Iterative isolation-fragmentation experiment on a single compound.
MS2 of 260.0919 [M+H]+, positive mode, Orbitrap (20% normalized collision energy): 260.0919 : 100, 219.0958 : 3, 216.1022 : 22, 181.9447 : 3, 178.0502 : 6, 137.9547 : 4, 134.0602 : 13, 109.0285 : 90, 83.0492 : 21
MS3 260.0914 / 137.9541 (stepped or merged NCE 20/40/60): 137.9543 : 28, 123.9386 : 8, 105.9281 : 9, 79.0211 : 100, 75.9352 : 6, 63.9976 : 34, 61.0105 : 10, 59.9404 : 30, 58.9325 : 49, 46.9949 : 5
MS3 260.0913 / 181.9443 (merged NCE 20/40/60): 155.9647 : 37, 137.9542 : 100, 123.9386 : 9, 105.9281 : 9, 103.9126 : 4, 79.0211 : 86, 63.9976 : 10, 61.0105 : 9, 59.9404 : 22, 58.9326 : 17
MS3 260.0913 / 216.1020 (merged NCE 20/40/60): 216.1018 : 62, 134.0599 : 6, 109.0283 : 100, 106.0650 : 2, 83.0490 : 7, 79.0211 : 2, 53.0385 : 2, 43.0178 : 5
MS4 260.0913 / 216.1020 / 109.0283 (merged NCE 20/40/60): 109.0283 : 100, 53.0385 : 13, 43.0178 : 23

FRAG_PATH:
C14H14NO4+, minus CO2 gives C13H14NO2+, minus C7H9N gives C6H5O2+
Question: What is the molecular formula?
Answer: C14H13NO4
Question: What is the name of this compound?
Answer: 2-methyl-4-(2-methylfuran-3-amido)benzoic acid
Question: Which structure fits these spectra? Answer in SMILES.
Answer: Cc1cc(NC(=O)c2ccoc2C)ccc1C(=O)O
